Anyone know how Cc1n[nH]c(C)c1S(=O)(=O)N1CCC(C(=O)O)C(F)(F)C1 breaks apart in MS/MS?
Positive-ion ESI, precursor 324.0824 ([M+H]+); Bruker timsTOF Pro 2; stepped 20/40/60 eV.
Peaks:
<peakList>
<pt mz="80.0502" rel="3"/>
<pt mz="95.0610" rel="10"/>
<pt mz="96.0686" rel="20"/>
<pt mz="100.0565" rel="5"/>
<pt mz="111.0559" rel="7"/>
<pt mz="128.0513" rel="14"/>
<pt mz="141.0118" rel="2"/>
<pt mz="148.0577" rel="23"/>
<pt mz="159.0228" rel="100"/>
<pt mz="166.0684" rel="3"/>
<pt mz="177.0341" rel="4"/>
<pt mz="258.0712" rel="3"/>
<pt mz="324.0831" rel="65"/>
</peakList>
Ion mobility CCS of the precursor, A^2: 166.8
